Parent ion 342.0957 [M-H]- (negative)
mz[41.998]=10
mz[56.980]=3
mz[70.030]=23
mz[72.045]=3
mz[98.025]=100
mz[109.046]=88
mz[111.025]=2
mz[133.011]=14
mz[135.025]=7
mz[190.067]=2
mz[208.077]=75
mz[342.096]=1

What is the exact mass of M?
343.1042
Assigned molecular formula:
C19H18FNO2S
Major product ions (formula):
208.077 C11H11FNO2-, 135.025 C8H4FO-, 133.011 C8H5S-, 109.046 C7H6F-, 98.025 C4H4NO2-, 72.045 C3H6NO-, 70.030 C3H4NO-, 41.998 CNO-
Characteristic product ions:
41.998 = cyanate
Functional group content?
amide, alcohol, benzene ring, thiophene, aryl fluoride
Predicted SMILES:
CC(O)(CNC(=O)Cc1ccc(F)cc1)c1cc2ccccc2s1
Instrument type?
Orbitrap ID-X, MSn scans merged into one pseudo-MS2
CE:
NCE 15/20/40/60 merged
